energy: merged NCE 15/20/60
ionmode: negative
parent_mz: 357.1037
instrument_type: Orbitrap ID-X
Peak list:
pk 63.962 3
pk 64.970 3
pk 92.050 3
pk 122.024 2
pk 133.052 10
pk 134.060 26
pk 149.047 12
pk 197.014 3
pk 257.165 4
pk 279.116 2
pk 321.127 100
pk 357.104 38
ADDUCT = [M+Cl]-
FORMULA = C16H22N2O3S
SMILES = CC(=O)Nc1ccc(S(=O)(=O)NCC2CC3CCC2C3)cc1
